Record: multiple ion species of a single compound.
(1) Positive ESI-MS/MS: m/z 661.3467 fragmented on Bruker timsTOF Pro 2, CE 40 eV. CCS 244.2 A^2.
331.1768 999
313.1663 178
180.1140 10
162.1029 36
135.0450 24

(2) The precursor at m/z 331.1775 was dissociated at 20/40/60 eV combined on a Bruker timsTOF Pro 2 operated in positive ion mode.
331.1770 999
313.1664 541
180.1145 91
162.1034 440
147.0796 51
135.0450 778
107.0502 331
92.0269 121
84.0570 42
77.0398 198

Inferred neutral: 330.1697 from 661.3467 as [2M+H]+; 330.1702 from 331.1775 as [M+H]+
Question: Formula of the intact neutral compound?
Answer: C17H22N4O3
Question: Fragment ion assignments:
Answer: from the [M+H]+ precursor, 313.1664 C17H21N4O2+, 162.1034 C9H12N3+, 135.0450 C8H7O2+, 107.0502 C7H7O+, 77.0398 C6H5+
Question: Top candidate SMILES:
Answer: COc1cccc(C(=O)NCC2CC(c3nncn3C)CC2O)c1
Question: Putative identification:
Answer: N-{[(1R,2R,4S)-2-hydroxy-4-(4-methyl-4H-1,2,4-triazol-3-yl)cyclopentyl]methyl}-3-methoxybenzamide
